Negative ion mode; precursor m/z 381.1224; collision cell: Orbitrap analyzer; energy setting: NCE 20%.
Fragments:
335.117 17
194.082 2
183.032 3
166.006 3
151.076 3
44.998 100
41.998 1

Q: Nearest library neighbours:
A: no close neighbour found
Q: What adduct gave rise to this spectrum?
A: [M+HCOO]-
Q: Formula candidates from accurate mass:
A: C10H20F4N4O2S (-0.3 ppm), C17H21ClN2O3 (+0.4 ppm), C11H24F3N2O2PS (-1.9 ppm), C14H25Cl2F3O (+2.2 ppm), C13H25ClF3O2P (+2.7 ppm); 33 CHNOPSFCl formulas within 5 ppm
Q: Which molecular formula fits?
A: C17H21ClN2O3
Q: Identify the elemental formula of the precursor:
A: C18H22ClN2O5-
Q: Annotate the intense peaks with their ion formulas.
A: 335.117 C17H20ClN2O3-, 183.032 C8H8ClN2O-
Q: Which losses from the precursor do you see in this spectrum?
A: CH2O2 (formic acid from the adduct) to 335.117
Q: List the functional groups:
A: alcohol; urea; benzene ring; furan; aryl chloride
Q: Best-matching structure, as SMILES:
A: Cc1cc(C(O)CCNC(=O)NCc2ccc(Cl)cc2)c(C)o1
